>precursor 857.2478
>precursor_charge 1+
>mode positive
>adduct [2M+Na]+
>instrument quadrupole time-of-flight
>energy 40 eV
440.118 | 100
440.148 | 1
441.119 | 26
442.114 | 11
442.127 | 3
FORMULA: C19H23N5O2S2
RDBE: 11
